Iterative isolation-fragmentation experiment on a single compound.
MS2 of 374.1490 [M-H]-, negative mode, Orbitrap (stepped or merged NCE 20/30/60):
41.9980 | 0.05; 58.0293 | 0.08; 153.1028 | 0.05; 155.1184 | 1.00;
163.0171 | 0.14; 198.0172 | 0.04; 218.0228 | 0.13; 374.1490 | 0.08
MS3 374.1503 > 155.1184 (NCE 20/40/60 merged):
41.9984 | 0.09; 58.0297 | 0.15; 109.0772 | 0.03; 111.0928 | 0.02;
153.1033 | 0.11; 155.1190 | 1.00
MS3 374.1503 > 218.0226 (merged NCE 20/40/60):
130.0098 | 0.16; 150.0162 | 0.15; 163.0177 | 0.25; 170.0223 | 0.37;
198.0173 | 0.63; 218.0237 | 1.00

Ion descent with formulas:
C17H20F4N3O2- -(C9H5F4NO)-> C8H15N2O-
Formula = C17H21F4N3O2
Smiles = CC(=O)NCC1CCN(C(=O)NCc2ccc(F)cc2C(F)(F)F)CC1
